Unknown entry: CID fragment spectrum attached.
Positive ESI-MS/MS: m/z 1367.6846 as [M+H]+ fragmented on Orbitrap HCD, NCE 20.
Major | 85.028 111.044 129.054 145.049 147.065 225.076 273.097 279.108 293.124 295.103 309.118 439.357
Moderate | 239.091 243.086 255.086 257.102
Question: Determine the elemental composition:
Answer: C65H106O30
Question: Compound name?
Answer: Raddeanoside R8
Question: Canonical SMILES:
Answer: CC1OC(OC2C(CO)OC(OCC3OC(OC(=O)C45CCC(C)(C)CC4C4=CCC6C7(C)CCC(OC8OCC(O)C(O)C8OC8OC(CO)C(O)C(O)C8OC8OC(C)C(O)C(O)C8O)C(C)(C)C7CCC6(C)C4(C)CC5)C(O)C(O)C3O)C(O)C2O)C(O)C(O)C1O
